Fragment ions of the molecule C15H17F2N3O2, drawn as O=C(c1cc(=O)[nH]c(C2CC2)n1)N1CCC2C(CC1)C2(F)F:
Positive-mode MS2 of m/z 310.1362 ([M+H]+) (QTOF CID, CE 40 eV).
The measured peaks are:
260.1402  1.000 <C14H18N3O2+>, 135.0564  0.709, 231.1136  0.213 <C13H15N2O2+>, 310.1369  0.150 <C15H18F2N3O2+>, 163.0510  0.111 <C8H7N2O2+>, 108.0822  0.105, 242.1292  0.104 <C14H16N3O+>, 192.0776  0.092 <C9H10N3O2+>, 68.0511  0.081 <C4H6N+>, 203.1185  0.073, 193.0982  0.054, 148.0944  0.037 <C7H12F2N+>
Ion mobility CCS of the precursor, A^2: 173.7
